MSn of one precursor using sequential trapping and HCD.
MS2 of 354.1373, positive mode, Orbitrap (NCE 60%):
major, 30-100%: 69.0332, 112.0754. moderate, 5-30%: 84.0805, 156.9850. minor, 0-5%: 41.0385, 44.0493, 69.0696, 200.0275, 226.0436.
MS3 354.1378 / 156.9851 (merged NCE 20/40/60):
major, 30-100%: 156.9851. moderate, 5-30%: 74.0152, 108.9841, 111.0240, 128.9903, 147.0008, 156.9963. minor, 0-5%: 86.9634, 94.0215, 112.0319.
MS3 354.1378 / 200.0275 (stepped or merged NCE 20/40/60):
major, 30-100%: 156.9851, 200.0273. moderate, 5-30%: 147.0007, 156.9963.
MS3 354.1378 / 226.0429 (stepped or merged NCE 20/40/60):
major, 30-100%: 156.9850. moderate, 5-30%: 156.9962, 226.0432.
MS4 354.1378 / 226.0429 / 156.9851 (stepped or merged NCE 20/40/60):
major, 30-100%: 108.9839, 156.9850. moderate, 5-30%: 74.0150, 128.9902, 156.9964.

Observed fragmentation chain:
C17H22ClFN3O2+, minus C10H19N3O gives C7H3ClFO+
C17H22ClFN3O2+, minus C8H14N2O gives C9H8ClFNO+
C17H22ClFN3O2+, minus C6H12N2O gives C11H10ClFNO+, minus C4H7N gives C7H3ClFO+
Precursor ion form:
[M+H]+
Assigned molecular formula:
C17H21ClFN3O2
Any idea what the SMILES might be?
O=C1CCCN1CCN1CCN(C(=O)c2ccc(Cl)cc2F)CC1
